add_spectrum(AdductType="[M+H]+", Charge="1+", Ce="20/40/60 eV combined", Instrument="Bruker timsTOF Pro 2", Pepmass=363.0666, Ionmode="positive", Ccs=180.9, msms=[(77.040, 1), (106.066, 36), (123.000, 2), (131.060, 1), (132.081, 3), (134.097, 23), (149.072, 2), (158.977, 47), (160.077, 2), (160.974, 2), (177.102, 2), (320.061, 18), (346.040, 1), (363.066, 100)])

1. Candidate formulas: C18H16Cl2N2O2 (+1.2 ppm), C17H16ClN2O3P (+1.7 ppm), C14H9ClF2N8 (-3.7 ppm); 158 CHNOPSFCl formulas within 10 ppm
2. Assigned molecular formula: C18H16Cl2N2O2
3. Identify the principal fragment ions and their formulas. 320.061 C17H16Cl2NO+, 158.977 C7H5Cl2+, 134.097 C9H12N+, 106.066 C7H8N+
4. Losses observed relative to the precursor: CHNO (isocyanic acid) to 320.061
5. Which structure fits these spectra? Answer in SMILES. C1Cc2c(C(N)=O)cccc2N(C(=O)Cc2ccc(Cl)cc2Cl)C1
